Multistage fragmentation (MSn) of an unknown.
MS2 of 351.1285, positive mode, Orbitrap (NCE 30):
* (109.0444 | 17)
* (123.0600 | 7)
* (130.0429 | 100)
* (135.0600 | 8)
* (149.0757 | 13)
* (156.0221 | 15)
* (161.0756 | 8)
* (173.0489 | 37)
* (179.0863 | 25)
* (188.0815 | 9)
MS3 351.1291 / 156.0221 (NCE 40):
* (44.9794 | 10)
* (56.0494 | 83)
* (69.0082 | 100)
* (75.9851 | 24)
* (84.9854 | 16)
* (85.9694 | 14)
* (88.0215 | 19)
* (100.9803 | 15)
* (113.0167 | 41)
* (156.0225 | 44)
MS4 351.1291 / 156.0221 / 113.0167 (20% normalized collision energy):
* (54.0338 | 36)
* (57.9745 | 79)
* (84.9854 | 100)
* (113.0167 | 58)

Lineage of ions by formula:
C16H20FN4O2S+, minus C11H14FNO gives C5H6N3OS+, minus CHNO gives C4H5N2S+
Q: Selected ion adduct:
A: [M+H]+
Q: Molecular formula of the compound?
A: C16H19FN4O2S
Q: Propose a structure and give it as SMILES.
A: c1(C2(NC(=O)Nc3nnc(CC)s3)CCOCC2)ccc(F)cc1
